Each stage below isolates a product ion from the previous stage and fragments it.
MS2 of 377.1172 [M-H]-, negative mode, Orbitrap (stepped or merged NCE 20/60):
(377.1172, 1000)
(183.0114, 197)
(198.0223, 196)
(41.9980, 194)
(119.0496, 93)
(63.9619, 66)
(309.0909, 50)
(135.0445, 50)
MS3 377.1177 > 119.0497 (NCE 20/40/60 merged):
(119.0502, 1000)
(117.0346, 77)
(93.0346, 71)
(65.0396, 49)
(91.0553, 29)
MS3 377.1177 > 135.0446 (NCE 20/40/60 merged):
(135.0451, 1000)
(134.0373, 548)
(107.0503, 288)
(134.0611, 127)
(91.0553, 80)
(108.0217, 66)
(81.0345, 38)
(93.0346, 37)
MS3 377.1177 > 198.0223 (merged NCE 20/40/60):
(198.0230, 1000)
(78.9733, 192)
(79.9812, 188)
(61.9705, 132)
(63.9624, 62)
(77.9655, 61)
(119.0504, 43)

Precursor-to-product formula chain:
C18H21N2O5S- -(C10H14N2O4S)-> C8H7O-
C18H21N2O5S- -(C10H14N2O3S)-> C8H7O2-
C18H21N2O5S- -(C10H13NO2)-> C8H8NO3S-
Q: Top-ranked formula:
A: C18H22N2O5S
Q: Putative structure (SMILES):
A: O=C(NS(=O)(=O)c1ccc2c(c1)CCO2)C1CCN(C(=O)C2CC2)CC1
